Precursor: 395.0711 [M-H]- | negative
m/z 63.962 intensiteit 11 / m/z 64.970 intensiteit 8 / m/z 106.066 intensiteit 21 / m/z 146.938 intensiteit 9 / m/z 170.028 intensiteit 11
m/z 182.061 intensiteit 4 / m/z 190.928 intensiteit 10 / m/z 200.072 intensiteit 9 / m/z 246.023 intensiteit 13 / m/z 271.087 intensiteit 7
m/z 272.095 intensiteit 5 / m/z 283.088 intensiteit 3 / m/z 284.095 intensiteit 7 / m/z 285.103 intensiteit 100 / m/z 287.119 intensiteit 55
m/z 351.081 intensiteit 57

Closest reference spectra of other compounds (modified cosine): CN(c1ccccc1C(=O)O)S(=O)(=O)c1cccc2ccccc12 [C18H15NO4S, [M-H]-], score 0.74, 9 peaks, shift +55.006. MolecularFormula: C20H16N2O5S. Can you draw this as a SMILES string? O=C1c2cccc3c(S(=O)(=O)N(C)c4ccccc4C(=O)O)ccc(c23)N1C. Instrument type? Orbitrap ID-X. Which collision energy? 30% (normalized).
